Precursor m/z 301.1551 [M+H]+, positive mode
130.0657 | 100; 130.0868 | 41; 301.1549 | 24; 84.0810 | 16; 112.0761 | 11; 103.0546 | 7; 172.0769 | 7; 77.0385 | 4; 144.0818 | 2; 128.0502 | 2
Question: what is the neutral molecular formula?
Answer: C17H20N2O3
Question: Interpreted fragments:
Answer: 172.0769 C11H10NO+, 130.0868 C6H12NO2+, 130.0657 C9H8N+, 112.0761 C6H10NO+, 84.0810 C5H10N+, 77.0385 C6H5+
Question: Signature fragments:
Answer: 77.0385 = phenyl
Question: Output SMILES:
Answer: CC1(C(=O)O)CCN(C(=O)CCc2ccc3[nH]ccc3c2)C1
Question: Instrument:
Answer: Bruker timsTOF Pro 2
Question: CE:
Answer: 20/40/60 eV combined
Question: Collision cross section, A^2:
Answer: 171.3
